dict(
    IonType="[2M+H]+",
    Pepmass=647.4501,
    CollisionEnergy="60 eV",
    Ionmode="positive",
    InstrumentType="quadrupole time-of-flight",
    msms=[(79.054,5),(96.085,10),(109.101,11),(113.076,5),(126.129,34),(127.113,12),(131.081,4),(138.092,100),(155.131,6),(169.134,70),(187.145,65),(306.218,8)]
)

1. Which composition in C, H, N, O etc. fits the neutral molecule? C17H29N3O3
2. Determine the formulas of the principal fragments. 187.145 C9H19N2O2+; 169.134 C9H17N2O+; 138.092 C8H12NO+
3. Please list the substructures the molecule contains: lactam, urea
4. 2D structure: CC1(C)CC(NC(=O)NC23CCCCC2NC(=O)C3)C(C)(C)O1
